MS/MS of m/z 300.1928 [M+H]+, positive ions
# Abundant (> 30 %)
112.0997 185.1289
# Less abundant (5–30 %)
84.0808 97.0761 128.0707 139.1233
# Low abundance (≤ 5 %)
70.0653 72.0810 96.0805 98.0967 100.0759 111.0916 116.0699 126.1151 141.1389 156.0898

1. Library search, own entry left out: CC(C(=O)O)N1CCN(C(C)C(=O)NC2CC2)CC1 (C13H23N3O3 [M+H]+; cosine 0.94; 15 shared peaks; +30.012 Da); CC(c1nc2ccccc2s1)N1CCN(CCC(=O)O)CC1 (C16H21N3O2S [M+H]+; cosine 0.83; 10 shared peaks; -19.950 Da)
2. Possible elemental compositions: C11H26FN3O5 (-0.4 ppm), C14H25N3O4 (+3.4 ppm), C15H26FN3S (+7.9 ppm); 14 CHNOPSFCl formulas within 10 ppm
3. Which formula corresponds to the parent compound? C14H25N3O4
4. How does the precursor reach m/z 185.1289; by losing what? C5H9NO2
5. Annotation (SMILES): CC(C(=O)O)N1CCN(C(C)C(=O)N2CCOCC2)CC1
6. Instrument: Bruker timsTOF Pro 2
7. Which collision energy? 40 eV
8. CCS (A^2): 171.9
